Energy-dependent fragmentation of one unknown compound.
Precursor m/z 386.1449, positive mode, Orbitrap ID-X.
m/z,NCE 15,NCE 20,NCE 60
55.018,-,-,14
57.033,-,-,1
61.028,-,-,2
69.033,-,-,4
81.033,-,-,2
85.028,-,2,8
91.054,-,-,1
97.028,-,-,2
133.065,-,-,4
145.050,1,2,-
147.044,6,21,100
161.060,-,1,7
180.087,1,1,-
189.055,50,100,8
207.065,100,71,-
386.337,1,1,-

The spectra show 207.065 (C11H11O4+) as the strongest signal at low energy, with 147.044 (C9H7O2+) taking its place at high energy.
Note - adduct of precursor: [M+NH4]+
What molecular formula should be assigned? C17H20O9
Biosynthetic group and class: Shikimates and Phenylpropanoids / Coumarins
Which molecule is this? Cnidioside A
Top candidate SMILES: O=C(O)CCc1cc2ccoc2cc1OC1OC(CO)C(O)C(O)C1O
Which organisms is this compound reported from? Ruta graveolens
